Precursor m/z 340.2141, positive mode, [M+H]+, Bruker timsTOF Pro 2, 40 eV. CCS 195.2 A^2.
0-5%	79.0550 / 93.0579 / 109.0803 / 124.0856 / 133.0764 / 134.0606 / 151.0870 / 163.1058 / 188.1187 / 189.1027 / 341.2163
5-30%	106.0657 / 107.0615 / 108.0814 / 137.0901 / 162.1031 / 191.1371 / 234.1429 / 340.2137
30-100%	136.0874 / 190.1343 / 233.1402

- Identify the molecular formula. C19H25N5O
- functional_groups: amide, pyridine, piperidine, pyrimidine
- Which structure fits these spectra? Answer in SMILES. O=C(NC1CCN(c2cc(C)nc(C)n2)CC1)c1cccc(CC)n1
